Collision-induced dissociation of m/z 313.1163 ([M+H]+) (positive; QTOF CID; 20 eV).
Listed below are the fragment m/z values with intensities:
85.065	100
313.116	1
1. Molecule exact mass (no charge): 312.1086
2. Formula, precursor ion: C15H16F3N2O2+
3. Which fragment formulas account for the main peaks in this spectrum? 85.065 C5H9O+
4. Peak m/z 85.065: C5H9O+
5. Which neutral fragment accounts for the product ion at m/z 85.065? C10H7F3N2O
6. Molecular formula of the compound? C15H15F3N2O2
7. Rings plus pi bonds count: 8
8. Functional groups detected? benzene ring, trifluoromethyl
9. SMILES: CC1(c2nc(Cc3cccc(C(F)(F)F)c3)no2)CCCO1
